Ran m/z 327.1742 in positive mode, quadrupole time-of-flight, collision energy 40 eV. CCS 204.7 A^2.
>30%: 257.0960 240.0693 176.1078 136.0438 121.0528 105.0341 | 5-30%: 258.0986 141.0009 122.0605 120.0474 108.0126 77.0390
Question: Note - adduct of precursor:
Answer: [M+H]+
Question: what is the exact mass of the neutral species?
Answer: 326.1664
Question: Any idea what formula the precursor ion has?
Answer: C16H27N2O3S+
Question: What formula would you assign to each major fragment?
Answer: 257.0960 C11H17N2O3S+; 240.0693 C11H14NO3S+; 176.1078 C11H14NO+; 136.0438 C4H10NO2S+; 121.0528 C7H7NO+; 120.0474 C4H10NOS+; 105.0341 C7H5O+; 77.0390 C6H5+
Question: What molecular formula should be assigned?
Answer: C16H26N2O3S
Question: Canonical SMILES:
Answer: C(C)(C)(CC)NC(=O)c1ccc(S(=O)(=O)N(CC)CC)cc1
